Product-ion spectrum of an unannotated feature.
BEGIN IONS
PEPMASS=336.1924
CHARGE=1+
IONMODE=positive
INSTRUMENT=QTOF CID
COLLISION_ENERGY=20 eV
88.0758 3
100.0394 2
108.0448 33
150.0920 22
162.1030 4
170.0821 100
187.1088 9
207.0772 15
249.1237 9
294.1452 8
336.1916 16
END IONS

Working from [M+H]+: M = 336.1924 - 1.0073 = 335.1851 Da.
Elemental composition C17H25N3O4 (+1.8 ppm, RDBE 7), picked from 27 formulas within 10 ppm.
Peak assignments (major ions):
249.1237 C13H17N2O3+, loss of morpholine (C4H9NO)
207.0772 C10H11N2O3+, loss of C7H15NO
170.0821 C8H12NO3+, loss of C9H14N2O
150.0920 C9H12NO+, loss of C8H14N2O3
108.0448 C6H6NO+, loss of C11H20N2O3
Here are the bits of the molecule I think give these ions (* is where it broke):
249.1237 *C(=O)CCC(=O)NCc1ccc(OC(C)C)nc1
207.0772 *Oc1ccc(CNC(=O)CCC(*)=O)cn1
170.0821 *C(=O)CCC(=O)N1CCOCC1
150.0920 *Cc1ccc(OC(C)C)nc1
Pretty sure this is CC(C)Oc1ccc(CNC(=O)CCC(=O)N2CCOCC2)cn1 - formula checks out as C17H25N3O4.
